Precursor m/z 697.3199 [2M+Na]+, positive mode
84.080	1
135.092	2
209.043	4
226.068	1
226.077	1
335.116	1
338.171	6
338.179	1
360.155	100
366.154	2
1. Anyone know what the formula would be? C17H19N7O
2. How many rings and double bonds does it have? 12
3. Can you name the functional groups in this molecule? urea; pyridine; pyrazole
4. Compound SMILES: N(C(=O)Nc1ccc(-n2cccn2)nc1)C1CCCc2c1cnn2C
5. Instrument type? Bruker timsTOF Pro 2
6. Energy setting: 20/40/60 eV combined
7. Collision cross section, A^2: 251.7
